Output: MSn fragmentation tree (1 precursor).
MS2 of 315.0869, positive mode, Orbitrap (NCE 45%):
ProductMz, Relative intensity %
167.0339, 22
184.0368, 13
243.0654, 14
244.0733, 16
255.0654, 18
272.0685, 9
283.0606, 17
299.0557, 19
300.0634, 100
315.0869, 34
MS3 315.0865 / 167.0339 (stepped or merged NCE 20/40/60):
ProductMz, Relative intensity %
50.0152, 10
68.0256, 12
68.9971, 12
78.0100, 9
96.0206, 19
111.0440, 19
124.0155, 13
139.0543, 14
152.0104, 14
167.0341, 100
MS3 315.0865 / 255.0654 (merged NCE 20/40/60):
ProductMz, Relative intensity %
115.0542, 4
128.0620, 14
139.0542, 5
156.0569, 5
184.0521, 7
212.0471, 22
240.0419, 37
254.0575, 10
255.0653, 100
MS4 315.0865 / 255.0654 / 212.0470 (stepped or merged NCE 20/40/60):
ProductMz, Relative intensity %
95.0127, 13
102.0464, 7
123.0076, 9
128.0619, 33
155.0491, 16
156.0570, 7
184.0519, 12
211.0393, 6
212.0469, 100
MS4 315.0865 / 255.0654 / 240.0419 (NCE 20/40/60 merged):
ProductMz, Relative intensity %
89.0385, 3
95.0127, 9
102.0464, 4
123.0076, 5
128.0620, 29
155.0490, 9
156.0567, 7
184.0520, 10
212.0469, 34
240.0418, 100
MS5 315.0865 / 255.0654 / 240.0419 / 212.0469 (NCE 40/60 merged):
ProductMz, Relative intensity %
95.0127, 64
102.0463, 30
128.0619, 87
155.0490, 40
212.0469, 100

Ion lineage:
C17H15O6+, minus C2H4O2 gives C15H11O4+, minus C2H3O gives C13H8O3+
C17H15O6+, minus C2H4O2 gives C15H11O4+, minus CH3 gives C14H8O4+, minus CO gives C13H8O3+
Q: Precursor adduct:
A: [M+H]+
Q: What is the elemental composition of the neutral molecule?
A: C17H14O6
Q: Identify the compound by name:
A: Odoratin
Q: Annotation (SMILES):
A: COc1ccc(-c2coc3cc(O)c(OC)cc3c2=O)cc1O
Q: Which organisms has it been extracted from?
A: Dipteryx odorata, Astragalus mongholicus, Astragalus membranaceus, Dalbergia parviflora and others
